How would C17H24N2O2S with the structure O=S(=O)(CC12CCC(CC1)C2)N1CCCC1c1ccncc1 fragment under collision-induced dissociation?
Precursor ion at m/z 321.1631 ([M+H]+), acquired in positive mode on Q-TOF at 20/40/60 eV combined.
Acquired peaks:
# Major (30-100%)
147.092 [C9H11N2+], 321.164 [C17H25N2O2S+]
# Moderate (5-30%)
79.042 [C5H5N+], 80.049 [C5H6N+], 93.058 [C6H7N+], 119.061 [C7H7N2+], 120.069 [C7H8N2+], 145.077 [C9H9N2+]
# Minor (0-5%)
105.045 [C6H5N2+], 106.065 [C7H8N+], 120.081 [C8H10N+], 132.069 [C8H8N2+]
Collision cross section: 182.4
